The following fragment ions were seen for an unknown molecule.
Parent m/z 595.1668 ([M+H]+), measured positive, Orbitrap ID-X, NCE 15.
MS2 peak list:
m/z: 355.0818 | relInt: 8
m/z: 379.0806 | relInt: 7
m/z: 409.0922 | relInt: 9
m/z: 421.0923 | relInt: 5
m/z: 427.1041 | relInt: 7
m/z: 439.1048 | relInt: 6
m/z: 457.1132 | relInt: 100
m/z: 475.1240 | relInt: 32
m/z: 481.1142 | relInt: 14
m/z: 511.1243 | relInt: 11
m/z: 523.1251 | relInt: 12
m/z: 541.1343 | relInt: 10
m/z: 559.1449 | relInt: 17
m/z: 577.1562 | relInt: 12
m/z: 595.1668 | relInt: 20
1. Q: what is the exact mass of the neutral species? 594.1585
2. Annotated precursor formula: C27H31O15+
3. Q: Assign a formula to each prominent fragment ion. 559.1449 C27H27O13+, 523.1251 C27H23O11+, 481.1142 C25H21O10+, 475.1240 C23H23O11+, 457.1132 C23H21O10+
4. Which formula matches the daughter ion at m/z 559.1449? C27H27O13+
5. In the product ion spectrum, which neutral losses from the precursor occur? H4O2 (two waters) to 559.1449
6. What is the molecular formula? C27H30O15
7. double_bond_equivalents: 13
8. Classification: Isoflavonoid C-glycosides
9. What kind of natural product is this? Shikimates and Phenylpropanoids > Isoflavonoids
10. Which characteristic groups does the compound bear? phenol; alcohol; benzene ring
11. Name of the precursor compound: Paniculatin
12. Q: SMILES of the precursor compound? O=c1c(-c2ccc(O)cc2)coc2c(C3OC(CO)C(O)C(O)C3O)c(O)c(C3OC(CO)C(O)C(O)C3O)c(O)c12
13. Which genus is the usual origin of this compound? Murraya
